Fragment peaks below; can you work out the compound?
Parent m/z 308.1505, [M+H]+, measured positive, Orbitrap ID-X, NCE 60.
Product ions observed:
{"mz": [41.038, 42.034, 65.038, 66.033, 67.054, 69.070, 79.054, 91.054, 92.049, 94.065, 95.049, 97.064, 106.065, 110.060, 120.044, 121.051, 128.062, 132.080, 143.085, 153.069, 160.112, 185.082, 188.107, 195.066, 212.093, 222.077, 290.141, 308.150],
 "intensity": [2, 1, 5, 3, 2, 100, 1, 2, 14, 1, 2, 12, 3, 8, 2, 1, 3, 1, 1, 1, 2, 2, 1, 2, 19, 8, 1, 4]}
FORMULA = C17H17N5O
SMILES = O=C(Nc1cccc(-c2ccc3nncn3n2)c1)C1CCCC1
